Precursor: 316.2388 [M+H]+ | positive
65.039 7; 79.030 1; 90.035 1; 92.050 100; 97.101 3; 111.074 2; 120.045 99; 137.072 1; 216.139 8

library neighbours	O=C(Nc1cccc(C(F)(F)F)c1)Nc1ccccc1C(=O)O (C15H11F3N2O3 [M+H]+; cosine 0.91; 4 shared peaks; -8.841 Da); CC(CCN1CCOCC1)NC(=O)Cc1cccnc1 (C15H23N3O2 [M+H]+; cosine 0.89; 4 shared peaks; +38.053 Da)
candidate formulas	C19H29N3O (+1.5 ppm), C9H27F2N9O (+2.7 ppm), C18H34ClNO (-4.3 ppm); 8 CHNOPSFCl formulas within 10 ppm
formula	C19H29N3O
name	N-(4-methylcyclohexyl)-4-(4-methylpiperazine-1-carbonyl)aniline
smiles	CC1CCC(Nc2ccc(C(=O)N3CCN(C)CC3)cc2)CC1
instrument	Bruker timsTOF Pro 2
collision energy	60 eV
ccs	188.1
